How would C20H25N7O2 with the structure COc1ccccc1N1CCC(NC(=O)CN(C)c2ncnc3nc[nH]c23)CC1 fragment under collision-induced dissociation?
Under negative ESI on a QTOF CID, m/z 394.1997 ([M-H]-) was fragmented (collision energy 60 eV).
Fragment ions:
| m/z | I(rel) |
| ---: | ---: |
| 117.021 | 36 |
| 118.028 | 73 |
| 133.043 | 36 |
| 146.048 | 80 |
| 148.062 | 64 |
| 160.062 | 100 |
| 162.078 | 32 |
| 173.034 | 51 |
CCS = 191.6
